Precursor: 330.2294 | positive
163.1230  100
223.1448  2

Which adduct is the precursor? [M+H]+
Molecule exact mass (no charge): 329.2216
Which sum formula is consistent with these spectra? C18H27N5O
Peak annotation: 163.1230 C10H15N2+
Functional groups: tertiary amine, piperidine, pyrazole
Any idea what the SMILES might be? C(c1cn(C)nc1C1CCCC1)N1CCC(c2nc(C)no2)CC1
Instrument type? Orbitrap ID-X
CE: 20% (normalized)
